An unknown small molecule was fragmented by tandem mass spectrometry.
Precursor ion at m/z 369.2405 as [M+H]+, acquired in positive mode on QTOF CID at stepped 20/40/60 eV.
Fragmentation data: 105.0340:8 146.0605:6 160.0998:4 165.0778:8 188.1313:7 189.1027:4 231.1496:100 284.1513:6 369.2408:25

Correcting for [M+H]+, the parent compound comes out at 369.2405 - 1.0073 = 368.2332 Da.
10 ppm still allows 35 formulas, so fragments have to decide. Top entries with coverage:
C17H29FN6O2 -1.0 ppm, 96%
C20H28N6O +2.1 ppm, 100%
C18H33N4O2P -2.4 ppm, 96%
Of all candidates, C20H28N6O explains the product ions best (+2.1 ppm, RDBE 10).
Interpreting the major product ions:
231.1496 C14H19N2O+, loss of C6H10N4
188.1313 C12H16N2+, loss of C8H13N4O
165.0778 C7H9N4O+, loss of C13H20N2
146.0605 C9H8NO+, loss of C11H21N5
105.0340 C7H5O+, loss of C13H24N6; benzoyl
Answer: C20H28N6O, O=C(Nc1nnc(C2CC2)n1C)c1ccc(N2CCN(C(C)C)CC2)cc1
